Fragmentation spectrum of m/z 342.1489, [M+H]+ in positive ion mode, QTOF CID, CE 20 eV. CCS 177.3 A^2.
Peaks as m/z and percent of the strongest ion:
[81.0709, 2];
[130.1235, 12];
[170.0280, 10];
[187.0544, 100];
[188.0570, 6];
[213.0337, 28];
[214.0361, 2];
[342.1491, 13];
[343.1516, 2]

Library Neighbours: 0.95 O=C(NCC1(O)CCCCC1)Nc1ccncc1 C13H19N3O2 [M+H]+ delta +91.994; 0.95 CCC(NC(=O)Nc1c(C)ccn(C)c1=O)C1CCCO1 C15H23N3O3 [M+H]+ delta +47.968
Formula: C15H23N3O4S
Smiles: COCC1(CNC(=O)NCc2ncccc2S(C)(=O)=O)CCC1
